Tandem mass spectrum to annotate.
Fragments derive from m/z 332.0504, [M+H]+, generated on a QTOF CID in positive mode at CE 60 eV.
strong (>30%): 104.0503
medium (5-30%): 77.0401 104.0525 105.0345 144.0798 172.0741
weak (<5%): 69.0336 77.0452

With [M+H]+ as the ion type, we get M = 332.0504 - 1.0073 = 331.0431.
92 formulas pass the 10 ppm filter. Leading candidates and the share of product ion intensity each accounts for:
C16H14NO3PS -0.2 ppm, 100%
C17H14ClNO2S -0.8 ppm, 100%
C15H10FN3O3S +1.3 ppm, 100%
C12H11F2N3O4S -2.1 ppm, 100%
Fragments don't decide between C17H14ClNO2S and C16H14NO3PS here. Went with C17H14ClNO2S (-0.8 ppm, RDBE 11).
Top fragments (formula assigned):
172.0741 C11H10NO+, loss of C6H5ClOS
144.0798 C10H10N+, loss of C7H5ClO2S
Fragments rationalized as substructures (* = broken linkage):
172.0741 *Cc1nc(-c2ccccc2)oc1C
It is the C17H14ClNO2S compound drawn as Cc1oc(-c2ccccc2)nc1CS(=O)c1cccc(Cl)c1.
A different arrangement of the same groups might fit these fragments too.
